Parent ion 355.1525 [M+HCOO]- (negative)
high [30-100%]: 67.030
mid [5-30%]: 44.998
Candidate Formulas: C16H18N6O (+0.3 ppm), C12H23FN2O6 (+0.9 ppm), C15H31ClS2 (-4.1 ppm), C11H18F4N6 (+4.5 ppm); 17 CHNOPSFCl formulas within 5 ppm
Formula: C16H18N6O
Fragments: 67.030 C3H3N2-
Instrument: Orbitrap ID-X
Collision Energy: 60% (normalized)
